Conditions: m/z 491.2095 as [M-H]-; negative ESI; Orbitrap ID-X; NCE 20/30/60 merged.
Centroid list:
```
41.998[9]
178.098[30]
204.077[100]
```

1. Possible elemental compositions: C14H31ClF6N8O2 (+1.0 ppm), C27H29FN4O4 (-1.0 ppm), C21H38FN4O2PS2 (+2.0 ppm), C18H38ClFN4O6S (-3.4 ppm); 137 CHNOPSFCl formulas within 5 ppm
2. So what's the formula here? C27H29FN4O4
3. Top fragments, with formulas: 204.077 C10H10N3O2-, 178.098 C9H12N3O-, 41.998 CNO-
4. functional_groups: amide; methoxy; urea; benzene ring; pyridine; aryl fluoride
5. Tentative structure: COc1cc2c(cc1OC)C(c1ccc(F)cc1)N(C(=O)NC(C)C(=O)NCc1ccccn1)CC2
